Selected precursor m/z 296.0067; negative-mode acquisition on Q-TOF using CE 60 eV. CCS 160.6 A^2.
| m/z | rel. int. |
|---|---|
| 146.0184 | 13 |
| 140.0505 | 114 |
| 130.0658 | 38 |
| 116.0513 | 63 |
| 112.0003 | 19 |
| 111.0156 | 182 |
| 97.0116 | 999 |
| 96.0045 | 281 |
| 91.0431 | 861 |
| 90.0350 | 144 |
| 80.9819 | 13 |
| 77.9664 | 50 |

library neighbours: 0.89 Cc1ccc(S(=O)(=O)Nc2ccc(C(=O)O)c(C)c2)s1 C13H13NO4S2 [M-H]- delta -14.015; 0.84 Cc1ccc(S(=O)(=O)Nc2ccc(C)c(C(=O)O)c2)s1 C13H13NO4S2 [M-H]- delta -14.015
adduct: [M-H]-
formula: C12H11NO4S2
fragments: 97.0116 C5H5S-; 96.0045 C5H4S-; 91.0431 C6H5N-
smiles: Cc1ccc(S(=O)(=O)Nc2ccccc2C(=O)O)s1
